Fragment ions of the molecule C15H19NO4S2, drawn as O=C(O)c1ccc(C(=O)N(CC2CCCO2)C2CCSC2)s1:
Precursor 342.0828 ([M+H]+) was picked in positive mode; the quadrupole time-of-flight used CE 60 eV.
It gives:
+++ (>30%) at m/z 87.0268 [C4H7S+] 110.9902 [C5H3OS+] 154.9803 [C6H3O3S+].
++ (5-30%) at m/z 82.9953 [C4H3S+] 85.0109 [C4H5S+].
Collision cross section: 178.2
